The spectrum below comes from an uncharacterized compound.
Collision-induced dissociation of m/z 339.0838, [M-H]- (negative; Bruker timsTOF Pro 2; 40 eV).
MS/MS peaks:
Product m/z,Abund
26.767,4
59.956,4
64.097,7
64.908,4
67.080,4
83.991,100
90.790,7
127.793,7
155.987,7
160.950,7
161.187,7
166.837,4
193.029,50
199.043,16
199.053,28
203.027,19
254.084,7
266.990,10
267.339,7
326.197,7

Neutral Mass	340.0915
Formula	C15H20N2O3S2
Rdbe	7
Groups	sulfonamide, benzene ring, thiazole
Smiles	S(=O)(=O)(NC(CC)c1nccs1)c1ccc(OC(C)C)cc1
Name	4-(propan-2-yloxy)-N-[1-(1,3-thiazol-2-yl)propyl]benzene-1-sulfonamide
